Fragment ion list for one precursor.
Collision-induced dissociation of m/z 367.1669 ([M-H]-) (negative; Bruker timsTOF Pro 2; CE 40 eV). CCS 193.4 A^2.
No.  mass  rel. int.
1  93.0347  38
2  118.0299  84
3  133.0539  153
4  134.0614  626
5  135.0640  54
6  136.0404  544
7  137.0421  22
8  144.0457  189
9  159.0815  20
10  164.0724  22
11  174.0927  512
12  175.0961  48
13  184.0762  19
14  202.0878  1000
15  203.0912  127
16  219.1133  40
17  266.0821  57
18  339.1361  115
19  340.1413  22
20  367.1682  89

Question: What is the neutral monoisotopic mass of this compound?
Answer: 368.1736
Question: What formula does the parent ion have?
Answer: C21H23N2O4-
Question: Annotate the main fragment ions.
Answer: 202.0878 C12H12NO2-; 174.0927 C11H12NO-; 144.0457 C9H6NO-; 136.0404 C7H6NO2-; 134.0614 C8H8NO-
Question: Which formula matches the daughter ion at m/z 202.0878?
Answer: C12H12NO2-
Question: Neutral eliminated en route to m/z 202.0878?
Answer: C9H11NO2
Question: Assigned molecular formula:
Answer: C21H24N2O4
Question: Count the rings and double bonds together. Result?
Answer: 11
Question: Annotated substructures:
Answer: amide; lactam; benzene ring
Question: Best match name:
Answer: 2-ethoxy-N-[1-(2-ethyl-3-oxo-3,4-dihydro-2H-1,4-benzoxazin-7-yl)ethyl]benzamide
Question: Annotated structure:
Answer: CCOc1ccccc1C(=O)NC(C)c1ccc2c(c1)OC(CC)C(=O)N2
